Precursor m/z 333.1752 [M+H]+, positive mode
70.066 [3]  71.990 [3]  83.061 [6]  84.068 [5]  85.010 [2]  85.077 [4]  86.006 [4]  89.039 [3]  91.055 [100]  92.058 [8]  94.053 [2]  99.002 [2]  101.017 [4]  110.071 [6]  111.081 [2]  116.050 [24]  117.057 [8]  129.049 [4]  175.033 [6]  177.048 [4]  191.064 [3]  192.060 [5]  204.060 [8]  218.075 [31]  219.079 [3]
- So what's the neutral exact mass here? 332.1671
- Assigned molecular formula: C17H24N4OS
- Class-specific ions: 91.055 = benzyl/tropylium
- Structure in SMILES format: CCC(CO)N1CCN(c2nnc(Cc3ccccc3)s2)CC1
- Title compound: 2-[4-(5-benzyl-1,3,4-thiadiazol-2-yl)piperazin-1-yl]butan-1-ol
- MS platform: Bruker timsTOF Pro 2
- Energy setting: 60 eV
- Collision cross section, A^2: 184.3
